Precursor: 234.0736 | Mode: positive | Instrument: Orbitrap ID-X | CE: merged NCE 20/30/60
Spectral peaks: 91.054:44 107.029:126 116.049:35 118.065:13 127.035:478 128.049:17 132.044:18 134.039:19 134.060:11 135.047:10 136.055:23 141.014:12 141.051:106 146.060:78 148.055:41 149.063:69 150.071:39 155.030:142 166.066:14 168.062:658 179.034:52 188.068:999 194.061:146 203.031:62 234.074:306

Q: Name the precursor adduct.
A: [M+H]+
Q: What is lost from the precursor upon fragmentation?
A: CH2O2 (formic acid (or H2O + CO)) to 188.068
Q: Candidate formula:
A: C10H10F3NO2
Q: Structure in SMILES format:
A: CNC(C(=O)O)c1ccccc1C(F)(F)F
Q: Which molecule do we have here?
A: 2-(methylamino)-2-[2-(trifluoromethyl)phenyl]acetic acid
